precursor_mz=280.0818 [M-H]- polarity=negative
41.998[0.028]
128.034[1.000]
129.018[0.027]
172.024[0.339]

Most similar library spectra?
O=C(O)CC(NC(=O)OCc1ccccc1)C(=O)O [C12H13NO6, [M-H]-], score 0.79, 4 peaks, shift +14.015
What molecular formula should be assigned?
C13H15NO6
Peak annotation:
172.024 C6H6NO5-, 128.034 C5H6NO3-
Chemical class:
Organic acids and derivatives > Carboxylic acids and derivatives > Amino acids, peptides, and analogues
Connectivity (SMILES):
O=C(O)CCC(NC(=O)OCc1ccccc1)C(=O)O
Record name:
N-[(Benzyloxy)carbonyl]glutamic acid
Instrument:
Orbitrap ID-X
Collision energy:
NCE 20
